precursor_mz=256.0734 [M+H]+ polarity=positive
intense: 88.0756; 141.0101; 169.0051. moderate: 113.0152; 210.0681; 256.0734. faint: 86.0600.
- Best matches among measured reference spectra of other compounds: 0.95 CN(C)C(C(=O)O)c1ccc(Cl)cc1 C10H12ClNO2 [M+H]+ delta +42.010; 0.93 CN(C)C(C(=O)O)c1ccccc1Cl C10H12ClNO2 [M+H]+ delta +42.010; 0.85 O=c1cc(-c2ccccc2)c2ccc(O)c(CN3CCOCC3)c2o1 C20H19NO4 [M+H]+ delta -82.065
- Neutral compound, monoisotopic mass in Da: 255.0662
- Neutral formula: C12H14ClNO3
- Elemental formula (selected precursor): C12H15ClNO3+
- Peak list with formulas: 169.0051 C8H6ClO2+, 141.0101 C7H6ClO+, 88.0756 C4H10NO+
- Which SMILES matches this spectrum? O=C(O)C(c1ccc(Cl)cc1)N1CCOCC1
- Instrument: Orbitrap ID-X
- Which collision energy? NCE 30%
